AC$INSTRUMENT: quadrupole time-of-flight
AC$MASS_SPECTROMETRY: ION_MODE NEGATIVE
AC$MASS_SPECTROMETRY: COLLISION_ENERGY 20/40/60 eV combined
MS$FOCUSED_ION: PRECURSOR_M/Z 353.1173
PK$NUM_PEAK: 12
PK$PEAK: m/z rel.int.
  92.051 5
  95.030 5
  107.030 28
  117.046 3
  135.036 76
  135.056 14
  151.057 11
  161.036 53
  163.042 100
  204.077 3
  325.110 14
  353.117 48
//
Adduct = [M-H]-
Neutral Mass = 354.1241
Formula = C17H15FN6O2
Rdbe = 13
Smiles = CC(C(=O)Nc1ccc(C(N)=O)cc1)n1nnc(-c2ccc(F)cc2)n1
Name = 4-{2-[5-(4-fluorophenyl)-2H-1,2,3,4-tetrazol-2-yl]propanamido}benzamide
